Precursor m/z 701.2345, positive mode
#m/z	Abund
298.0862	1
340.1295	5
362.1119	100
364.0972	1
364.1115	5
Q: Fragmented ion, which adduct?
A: [2M+Na]+
Q: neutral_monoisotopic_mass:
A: 339.1228
Q: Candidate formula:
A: C13H20F3N3O2S
Q: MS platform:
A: Bruker timsTOF Pro 2
Q: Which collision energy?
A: 20/40/60 eV combined
Q: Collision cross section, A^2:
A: 259.1
